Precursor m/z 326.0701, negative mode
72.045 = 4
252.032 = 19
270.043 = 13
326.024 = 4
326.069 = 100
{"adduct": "[M-H]-", "neutral_mass": "327.0775", "formula": "C17H14ClN3O2", "smiles": "CCC(=O)Nc1ccccc1-c1nc2cc(Cl)ccc2[nH]c1=O", "instrument": "Orbitrap ID-X", "collision_energy": "20% (normalized)"}
